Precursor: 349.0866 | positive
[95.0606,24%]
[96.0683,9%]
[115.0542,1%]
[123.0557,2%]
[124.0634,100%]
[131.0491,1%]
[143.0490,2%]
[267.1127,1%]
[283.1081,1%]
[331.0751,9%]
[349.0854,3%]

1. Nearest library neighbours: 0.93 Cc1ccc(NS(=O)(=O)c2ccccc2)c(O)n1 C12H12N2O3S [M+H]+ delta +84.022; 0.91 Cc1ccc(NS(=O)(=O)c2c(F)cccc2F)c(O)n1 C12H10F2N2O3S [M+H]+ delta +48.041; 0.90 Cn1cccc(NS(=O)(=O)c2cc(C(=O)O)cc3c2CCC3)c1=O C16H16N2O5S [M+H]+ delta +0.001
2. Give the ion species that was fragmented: [M+H]+
3. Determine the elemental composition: C16H16N2O5S
4. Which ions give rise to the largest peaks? 331.0751 C16H15N2O4S+, 124.0634 C6H8N2O+, 96.0683 C5H8N2+, 95.0606 C5H7N2+
5. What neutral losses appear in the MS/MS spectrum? H2O (water) to 331.0751
6. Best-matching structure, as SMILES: c1(O)nc(C)ccc1NS(=O)(=O)c1cc(C(=O)O)cc2c1CCC2
7. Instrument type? Bruker timsTOF Pro 2
8. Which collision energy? stepped 20/40/60 eV
9. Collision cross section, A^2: 175.6
